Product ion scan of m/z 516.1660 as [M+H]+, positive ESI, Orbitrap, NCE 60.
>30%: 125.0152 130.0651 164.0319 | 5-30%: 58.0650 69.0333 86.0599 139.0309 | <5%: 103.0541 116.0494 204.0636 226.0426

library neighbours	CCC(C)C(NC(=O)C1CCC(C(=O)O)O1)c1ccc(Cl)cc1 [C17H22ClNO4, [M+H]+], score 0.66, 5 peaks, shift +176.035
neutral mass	515.1587
candidate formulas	C27H25ClF3N3O2 (0.0 ppm), C18H28ClF2N5O8 (-1.4 ppm), C24H27Cl2N7O2 (-3.1 ppm), C13H30ClF3N9O3PS (+3.2 ppm), C16H26F4N9O2PS (-3.2 ppm); 207 CHNOPSFCl formulas within 5 ppm
formula	C27H25ClF3N3O2
class	Phenylpropanoids and polyketides / Stilbenes
smiles	C(F)(F)(F)c1ccc(OC(C)(C)C(=O)NC(C)C(Cc2ccc(Cl)cc2)c2cccc(C#N)c2)nc1
